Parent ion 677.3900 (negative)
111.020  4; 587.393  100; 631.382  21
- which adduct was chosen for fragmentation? [M+HCOO]-
- Which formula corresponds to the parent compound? C36H56O9
- Top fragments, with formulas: 587.393 C35H55O7-
- Product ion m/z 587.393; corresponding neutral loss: C2H2O4
- npclassifier: Terpenoids; Triterpenoids
- What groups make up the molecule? carboxylic acid, alcohol, glycoside
- Assigned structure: CC1CCC2(C(=O)O)CCC3(C(=O)O)C(=CCC4C5(C)CCC(OC6OC(C)C(O)C(O)C6O)C(C)(C)C5CCC43C)C2C1C
- Source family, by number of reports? Rubiaceae
- Instrument: Orbitrap ID-X
- Collision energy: NCE 15/20/60 merged
